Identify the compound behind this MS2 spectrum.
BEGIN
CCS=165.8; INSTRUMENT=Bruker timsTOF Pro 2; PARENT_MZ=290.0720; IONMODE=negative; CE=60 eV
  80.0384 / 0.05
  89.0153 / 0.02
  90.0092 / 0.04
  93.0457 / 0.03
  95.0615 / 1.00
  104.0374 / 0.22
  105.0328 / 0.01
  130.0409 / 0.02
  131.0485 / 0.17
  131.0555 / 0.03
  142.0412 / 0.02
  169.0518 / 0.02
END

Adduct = [M-H]-
Neutral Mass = 291.0790
Precursor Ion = C12H12N5O2S-
Fragments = 95.0615 C5H7N2-; 80.0384 C4H4N2-
Formula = C12H13N5O2S
Rdbe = 9
Groups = aniline nitrogen, sulfonamide, benzene ring, pyrazole
Smiles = Cc1nn(C)cc1S(=O)(=O)Nc1cccc2[nH]ncc12
